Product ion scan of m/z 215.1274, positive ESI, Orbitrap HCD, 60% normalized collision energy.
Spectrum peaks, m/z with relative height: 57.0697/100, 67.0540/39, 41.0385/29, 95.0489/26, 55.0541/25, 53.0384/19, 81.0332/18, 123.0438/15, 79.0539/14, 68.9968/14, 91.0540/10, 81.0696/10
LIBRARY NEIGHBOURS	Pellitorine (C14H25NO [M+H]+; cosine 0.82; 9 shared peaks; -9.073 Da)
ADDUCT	[M+H]+
NEUTRAL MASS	214.1205
CANDIDATE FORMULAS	C11H18O4 (-1.8 ppm), C12H19FS (+4.5 ppm)
FORMULA	C11H18O4
FRAGMENTS	123.0438 C7H7O2+, 95.0489 C6H7O+, 81.0332 C5H5O+, 67.0540 C5H7+, 57.0697 C4H9+, 55.0541 C4H7+, 53.0384 C4H5+, 41.0385 C3H5+
NP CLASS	Polyketides; Cyclic polyketides
SMILES	CCCCC(O)C1CC(OC)=CC(=O)O1
NAME	Pestalotin
